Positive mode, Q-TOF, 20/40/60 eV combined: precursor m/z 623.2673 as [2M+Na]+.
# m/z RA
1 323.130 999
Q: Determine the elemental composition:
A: C13H18F2N4O2
